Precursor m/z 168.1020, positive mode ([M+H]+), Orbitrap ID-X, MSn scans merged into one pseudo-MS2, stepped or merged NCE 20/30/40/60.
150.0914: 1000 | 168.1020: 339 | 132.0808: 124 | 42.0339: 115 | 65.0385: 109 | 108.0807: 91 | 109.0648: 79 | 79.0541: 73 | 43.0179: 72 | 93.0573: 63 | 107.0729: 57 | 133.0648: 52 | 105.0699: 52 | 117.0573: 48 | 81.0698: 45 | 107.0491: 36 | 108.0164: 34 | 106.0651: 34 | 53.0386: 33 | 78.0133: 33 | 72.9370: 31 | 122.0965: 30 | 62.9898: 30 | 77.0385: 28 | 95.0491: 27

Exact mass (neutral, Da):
167.0946
What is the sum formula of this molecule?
C9H13NO2
Label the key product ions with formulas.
150.0914 C9H12NO+, 65.0385 C5H5+, 42.0339 C2H4N+
Annotated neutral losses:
H2O (water) to 150.0914
Assigned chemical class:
Hydropyridines
Q: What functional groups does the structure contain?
ketone
Putative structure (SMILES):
CC(=O)C1=C(C)NC(C)CC1=O
